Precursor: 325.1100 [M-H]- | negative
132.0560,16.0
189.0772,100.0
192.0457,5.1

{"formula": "C17H15FN4O2", "smiles": "n1c(NC(=O)CNC(=O)Cc2ccccc2F)[nH]c2ccccc12", "name": "N-{[(1H-1,3-BENZODIAZOL-2-YL)CARBAMOYL]METHYL}-2-(2-FLUOROPHENYL)ACETAMIDE", "instrument": "Orbitrap ID-X", "collision_energy": "NCE 30"}
